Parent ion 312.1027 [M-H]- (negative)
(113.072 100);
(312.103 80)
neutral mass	313.1096
formula	C13H19N3O4S
fragments	113.072 C5H9N2O-
smiles	O=C1CCC(CNS(=O)(=O)N2CCCC2c2ccco2)N1
instrument	Bruker timsTOF Pro 2
collision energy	20 eV
ccs	171.0
